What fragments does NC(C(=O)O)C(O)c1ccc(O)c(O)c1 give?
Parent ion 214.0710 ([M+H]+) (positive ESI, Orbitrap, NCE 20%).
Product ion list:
132.0445	31
135.0442	153
150.0552	49
152.0707	999
